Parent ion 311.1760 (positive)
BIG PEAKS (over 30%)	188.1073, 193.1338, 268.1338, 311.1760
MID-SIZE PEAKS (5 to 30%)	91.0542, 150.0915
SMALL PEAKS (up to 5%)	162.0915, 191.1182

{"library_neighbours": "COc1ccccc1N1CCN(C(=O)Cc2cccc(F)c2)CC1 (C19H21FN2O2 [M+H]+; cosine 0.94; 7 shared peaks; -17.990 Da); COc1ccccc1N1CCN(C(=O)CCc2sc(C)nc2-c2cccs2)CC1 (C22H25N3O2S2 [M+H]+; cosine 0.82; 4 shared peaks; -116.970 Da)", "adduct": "[M+H]+", "formula": "C19H22N2O2", "smiles": "c1ccccc1CC(=O)N1CCN(c2ccccc2OC)CC1", "name": "PTGR2-IN-1", "instrument": "Orbitrap ID-X", "collision_energy": "20% (normalized)"}
